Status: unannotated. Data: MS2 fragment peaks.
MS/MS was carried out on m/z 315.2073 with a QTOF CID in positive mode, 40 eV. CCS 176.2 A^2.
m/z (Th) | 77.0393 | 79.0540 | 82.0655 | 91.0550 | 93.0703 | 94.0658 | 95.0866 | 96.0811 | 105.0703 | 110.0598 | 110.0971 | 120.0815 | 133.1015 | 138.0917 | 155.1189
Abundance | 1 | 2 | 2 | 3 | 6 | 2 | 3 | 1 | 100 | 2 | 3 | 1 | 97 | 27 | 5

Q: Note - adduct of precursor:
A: [M+H]+
Q: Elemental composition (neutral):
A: C19H26N2O2
Q: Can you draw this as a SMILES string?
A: Cc1ccccc1C(C)(C)C(=O)NC1CCC(=O)NC12CCC2
Q: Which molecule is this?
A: 2-methyl-2-(2-methylphenyl)-N-{6-oxo-5-azaspiro[3.5]nonan-9-yl}propanamide
